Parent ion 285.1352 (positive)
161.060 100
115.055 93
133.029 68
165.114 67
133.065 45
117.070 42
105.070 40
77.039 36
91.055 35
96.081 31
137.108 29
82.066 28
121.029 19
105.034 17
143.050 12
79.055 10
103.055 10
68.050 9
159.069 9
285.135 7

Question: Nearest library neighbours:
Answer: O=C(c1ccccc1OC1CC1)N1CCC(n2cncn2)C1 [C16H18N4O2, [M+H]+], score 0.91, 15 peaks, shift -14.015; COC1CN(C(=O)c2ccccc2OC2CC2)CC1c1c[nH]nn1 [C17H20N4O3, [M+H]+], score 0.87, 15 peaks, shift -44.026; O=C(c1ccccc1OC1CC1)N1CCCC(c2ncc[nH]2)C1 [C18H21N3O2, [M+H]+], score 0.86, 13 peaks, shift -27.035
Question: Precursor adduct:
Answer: [M+H]+
Question: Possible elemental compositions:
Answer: C15H16N4O2 (+2.1 ppm), C11H24O6S (-5.1 ppm), C9H18F2N4O4 (-5.9 ppm), C11H22ClFN2O3 (-8.4 ppm); 25 CHNOPSFCl formulas within 10 ppm
Question: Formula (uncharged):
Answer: C15H16N4O2
Question: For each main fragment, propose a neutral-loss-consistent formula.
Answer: 161.060 C10H9O2+, 133.065 C9H9O+, 133.029 C8H5O2+, 117.070 C9H9+, 115.055 C9H7+, 105.070 C8H9+, 91.055 C7H7+, 77.039 C6H5+
Question: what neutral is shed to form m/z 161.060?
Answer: C5H8N4
Question: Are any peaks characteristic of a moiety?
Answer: 105.034 = benzoyl; 77.039 = phenyl
Question: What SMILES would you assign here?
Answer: O=C(c1ccccc1OC1CC1)N1CC(n2ccnn2)C1
Question: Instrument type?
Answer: Bruker timsTOF Pro 2
Question: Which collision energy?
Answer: stepped 20/40/60 eV
Question: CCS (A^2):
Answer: 164.8
